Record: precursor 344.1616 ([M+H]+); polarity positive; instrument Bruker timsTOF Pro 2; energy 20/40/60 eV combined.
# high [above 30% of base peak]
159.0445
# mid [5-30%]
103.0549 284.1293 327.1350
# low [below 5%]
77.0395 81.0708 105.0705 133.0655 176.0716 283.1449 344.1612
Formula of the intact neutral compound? C18H21N3O4. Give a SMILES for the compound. Cc1cccc2cc(C(=O)NC3CCC(C(=O)NC(N)=O)CC3)oc12. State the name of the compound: N-{4-[(carbamoylamino)carbonyl]cyclohexyl}-7-methyl-1-benzofuran-2-carboxamide.
